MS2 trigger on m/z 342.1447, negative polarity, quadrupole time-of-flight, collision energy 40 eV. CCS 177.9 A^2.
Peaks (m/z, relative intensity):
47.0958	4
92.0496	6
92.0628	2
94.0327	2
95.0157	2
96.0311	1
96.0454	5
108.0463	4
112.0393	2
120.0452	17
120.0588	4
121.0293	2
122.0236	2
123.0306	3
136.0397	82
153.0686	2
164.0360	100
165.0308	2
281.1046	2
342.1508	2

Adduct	[M-H]-
Formula	C18H21N3O4
Smiles	N(C)(C(=O)Cn1c(C)cc(O)cc1=O)C1CCOC1c1cccnc1
Name	2-(4-hydroxy-6-methyl-2-oxo-1,2-dihydropyridin-1-yl)-N-methyl-N-[(2R,3S)-2-(pyridin-3-yl)oxolan-3-yl]acetamide
